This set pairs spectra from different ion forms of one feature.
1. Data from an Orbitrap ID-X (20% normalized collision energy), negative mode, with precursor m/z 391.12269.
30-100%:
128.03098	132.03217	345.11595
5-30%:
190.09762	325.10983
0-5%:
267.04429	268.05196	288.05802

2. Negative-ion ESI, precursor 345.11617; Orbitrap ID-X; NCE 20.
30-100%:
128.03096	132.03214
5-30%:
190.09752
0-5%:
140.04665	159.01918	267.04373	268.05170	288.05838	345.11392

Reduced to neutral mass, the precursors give 346.1245 from 391.12269 as [M+HCOO]-; 346.1234 from 345.11617 as [M-H]-.
{"formula": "C17H16F2N4O2", "fragments": "from the [M+HCOO]- precursor, 345.11595 C17H15F2N4O2-; 325.10983 C17H14FN4O2-", "smiles": "CN(C)Cc1noc2ccc(NC(=O)Nc3c(F)cccc3F)cc12"}
